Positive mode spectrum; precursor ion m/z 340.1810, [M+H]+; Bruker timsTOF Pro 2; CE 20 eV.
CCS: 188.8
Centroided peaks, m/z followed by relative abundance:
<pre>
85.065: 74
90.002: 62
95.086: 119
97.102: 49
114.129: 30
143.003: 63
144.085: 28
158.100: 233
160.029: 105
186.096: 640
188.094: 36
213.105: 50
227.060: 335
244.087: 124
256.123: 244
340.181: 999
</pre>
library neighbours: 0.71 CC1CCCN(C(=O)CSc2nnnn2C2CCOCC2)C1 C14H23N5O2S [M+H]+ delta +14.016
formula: C15H25N5O2S
fragments: 256.123 C10H18N5OS+, 227.060 C8H11N4O2S+, 186.096 C9H16NOS+
smiles: CC1CCC(NC(=O)CSc2nnnn2C2CCOCC2)CC1
